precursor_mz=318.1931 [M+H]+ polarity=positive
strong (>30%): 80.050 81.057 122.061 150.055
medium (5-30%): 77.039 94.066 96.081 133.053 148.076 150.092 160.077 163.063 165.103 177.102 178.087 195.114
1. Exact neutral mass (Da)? 317.1852
2. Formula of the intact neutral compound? C16H23N5O2
3. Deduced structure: c1(OC)ccc(C2OCCC2NCc2cn(C(C)C)nn2)cn1
4. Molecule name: (2R,3S)-2-(6-methoxypyridin-3-yl)-N-{[1-(propan-2-yl)-1H-1,2,3-triazol-4-yl]methyl}oxolan-3-amine
5. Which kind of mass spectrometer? Bruker timsTOF Pro 2
6. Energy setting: 40 eV
7. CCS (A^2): 174.4
